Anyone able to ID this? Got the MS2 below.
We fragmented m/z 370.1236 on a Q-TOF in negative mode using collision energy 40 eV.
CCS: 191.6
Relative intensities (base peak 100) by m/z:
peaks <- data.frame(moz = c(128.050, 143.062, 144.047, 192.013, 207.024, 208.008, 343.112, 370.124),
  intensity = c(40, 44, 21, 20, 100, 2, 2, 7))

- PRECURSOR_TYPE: [M-H]-
- Based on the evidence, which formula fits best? C19H21N3O3S
- Canonical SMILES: Cc1c(C2CCCCC2)noc1NS(=O)(=O)c1cccc2cnccc12
